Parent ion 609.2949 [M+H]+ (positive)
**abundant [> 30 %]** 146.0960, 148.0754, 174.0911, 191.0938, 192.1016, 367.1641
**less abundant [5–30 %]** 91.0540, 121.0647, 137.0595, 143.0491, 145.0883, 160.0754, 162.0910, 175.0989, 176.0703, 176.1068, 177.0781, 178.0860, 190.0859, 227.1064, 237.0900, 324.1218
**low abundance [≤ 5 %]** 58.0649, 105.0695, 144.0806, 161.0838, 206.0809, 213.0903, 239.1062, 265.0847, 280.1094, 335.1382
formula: C37H40N2O6
class: Lignans, neolignans and related compounds
name: Fangchinoline
smiles: c12cc(OC)c(O)c3c1C(Cc1ccc(OC)c(c1)Oc1ccc(cc1)CC1c4cc(c(OC)cc4CCN1C)O3)N(C)CC2
reported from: Stephania tetrandra, Cyclea burmanii, Cyclea barbata, Stephania hernandifolia and 27 more
instrument: Orbitrap ID-X
collision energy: NCE 60
